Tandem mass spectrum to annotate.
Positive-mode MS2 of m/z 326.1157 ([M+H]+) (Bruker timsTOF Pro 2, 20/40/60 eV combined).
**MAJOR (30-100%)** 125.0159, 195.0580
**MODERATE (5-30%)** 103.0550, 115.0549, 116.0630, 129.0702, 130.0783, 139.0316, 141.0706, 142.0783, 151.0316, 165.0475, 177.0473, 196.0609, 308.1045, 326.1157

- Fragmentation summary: 195.0580 C11H12ClO+; 151.0316 C9H8Cl+; 125.0159 C7H6Cl+
- State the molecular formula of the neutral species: C16H20ClNO4
- SMILES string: CC(CNC(=O)C1(c2ccccc2Cl)CCOCC1)C(=O)O
- Structure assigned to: 3-{[4-(2-chlorophenyl)oxan-4-yl]formamido}-2-methylpropanoic acid
